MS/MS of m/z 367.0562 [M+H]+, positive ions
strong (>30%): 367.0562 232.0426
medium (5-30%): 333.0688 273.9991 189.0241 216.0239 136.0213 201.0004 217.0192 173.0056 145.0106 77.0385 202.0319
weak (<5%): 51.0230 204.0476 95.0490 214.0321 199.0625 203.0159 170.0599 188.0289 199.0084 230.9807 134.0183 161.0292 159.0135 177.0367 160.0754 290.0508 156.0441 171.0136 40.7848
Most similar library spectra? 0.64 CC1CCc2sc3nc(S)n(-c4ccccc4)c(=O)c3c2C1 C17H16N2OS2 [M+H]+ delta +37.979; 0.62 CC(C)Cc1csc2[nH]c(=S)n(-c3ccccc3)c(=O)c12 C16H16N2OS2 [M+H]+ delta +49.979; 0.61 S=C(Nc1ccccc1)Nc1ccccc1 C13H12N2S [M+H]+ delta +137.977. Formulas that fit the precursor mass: C16H18ClF3S2 (-0.4 ppm), C11H15F4O7P (-0.6 ppm), C19H14N2O2S2 (-2.0 ppm), C19H6N6O3 (-3.3 ppm), C12H11F4N4O3P (-4.3 ppm); 86 CHNOPSFCl formulas within 5 ppm. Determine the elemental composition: C19H14N2O2S2. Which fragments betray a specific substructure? 77.0385 = phenyl. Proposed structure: COc1ccc(-c2csc3[nH]c(=S)n(-c4ccccc4)c(=O)c23)cc1. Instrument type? Orbitrap ID-X, MSn scans merged into one pseudo-MS2. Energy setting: merged NCE 20/40/45/60.
